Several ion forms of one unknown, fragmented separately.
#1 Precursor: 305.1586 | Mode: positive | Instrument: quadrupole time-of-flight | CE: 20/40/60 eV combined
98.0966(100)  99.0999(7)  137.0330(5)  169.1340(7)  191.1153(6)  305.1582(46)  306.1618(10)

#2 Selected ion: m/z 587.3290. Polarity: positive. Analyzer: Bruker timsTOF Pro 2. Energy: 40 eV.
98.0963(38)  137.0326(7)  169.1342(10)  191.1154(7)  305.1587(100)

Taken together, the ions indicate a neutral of 282.1694 from 305.1586 as [M+Na]+; 282.1699 from 587.3290 as [2M+Na]+.
{"formula": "C13H22N4O3", "fragments": "from the [M+Na]+ precursor, 191.1153 C9H16N2NaO+, 169.1340 C9H17N2O+, 137.0330 C4H6N2NaO2+, 98.0966 C6H12N+", "smiles": "CCNC(=O)N1CCCCCC1c1noc(COC)n1", "name": "N-ethyl-2-[5-(methoxymethyl)-1,2,4-oxadiazol-3-yl]azepane-1-carboxamide"}
